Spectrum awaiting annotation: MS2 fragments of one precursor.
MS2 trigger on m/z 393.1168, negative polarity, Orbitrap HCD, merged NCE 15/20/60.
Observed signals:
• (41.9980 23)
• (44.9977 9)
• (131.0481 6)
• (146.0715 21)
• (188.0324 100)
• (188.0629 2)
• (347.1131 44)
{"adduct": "[M+HCOO]-", "formula": "C17H15F3N4O", "groups": "amide; benzene ring; pyridine; imidazole; trifluoromethyl", "name": "N-(2-{3-METHYL-3H-IMIDAZO[4,5-B]PYRIDIN-2-YL}ETHYL)-4-(TRIFLUOROMETHYL)BENZAMIDE", "smiles": "Cn1c(CCNC(=O)c2ccc(C(F)(F)F)cc2)nc2cccnc21"}
